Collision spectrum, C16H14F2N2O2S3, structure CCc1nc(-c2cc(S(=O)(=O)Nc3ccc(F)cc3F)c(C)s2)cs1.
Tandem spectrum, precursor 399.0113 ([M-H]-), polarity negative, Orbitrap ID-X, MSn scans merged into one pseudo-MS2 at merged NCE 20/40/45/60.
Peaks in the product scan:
dominant, > 30 %: 56.9803, 88.0192 [C6H2N-], 128.0316 [C6H4F2N-], 191.9944 [C9H6NS2-], 194.0103 [C9H8NS2-], 207.0179 [C10H9NS2-], 399.0114 [C16H13F2N2O2S3-]
intermediate, 5–30 %: 57.9756, 69.9882, 80.9804 [C4HS-], 108.0255 [C6H3FN-], 134.0070, 135.0148, 138.9682, 144.9991, 150.9681, 174.0379, 177.9790 [C8H4NS2-], 178.9869 [C8H5NS2-], 206.0098 [C10H8NS2-]
